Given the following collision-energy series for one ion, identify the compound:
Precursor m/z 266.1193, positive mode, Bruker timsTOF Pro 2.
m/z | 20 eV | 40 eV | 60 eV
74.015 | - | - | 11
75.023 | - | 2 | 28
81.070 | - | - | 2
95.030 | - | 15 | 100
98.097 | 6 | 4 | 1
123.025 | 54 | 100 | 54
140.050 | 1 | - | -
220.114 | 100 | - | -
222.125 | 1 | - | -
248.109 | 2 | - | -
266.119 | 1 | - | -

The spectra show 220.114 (C13H15FNO+) as the strongest signal at low energy, with 95.030 (C6H4F+) taking its place at high energy.
What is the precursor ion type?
[M+H]+
Assign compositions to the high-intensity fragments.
220.114 C13H15FNO+, 123.025 C7H4FO+, 95.030 C6H4F+, 75.023 C6H3+, 74.015 C6H2+
Write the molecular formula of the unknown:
C14H16FNO3
Annotation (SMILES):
O=C(NC1(C(=O)O)CCCCC1)c1ccccc1F
